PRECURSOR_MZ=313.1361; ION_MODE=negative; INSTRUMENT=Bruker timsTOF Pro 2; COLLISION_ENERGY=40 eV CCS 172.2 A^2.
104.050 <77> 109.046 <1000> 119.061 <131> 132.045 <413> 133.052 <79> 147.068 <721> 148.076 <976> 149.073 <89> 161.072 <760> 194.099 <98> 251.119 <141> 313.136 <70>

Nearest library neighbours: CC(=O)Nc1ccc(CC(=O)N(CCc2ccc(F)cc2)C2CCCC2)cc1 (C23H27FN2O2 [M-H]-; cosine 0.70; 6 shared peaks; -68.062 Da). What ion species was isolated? [M-H]-. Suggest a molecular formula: C18H19FN2O2. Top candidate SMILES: CC(=O)Nc1ccc(CC(=O)NCCc2cccc(F)c2)cc1. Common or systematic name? 2-(4-acetamidophenyl)-N-[2-(3-fluorophenyl)ethyl]acetamide.
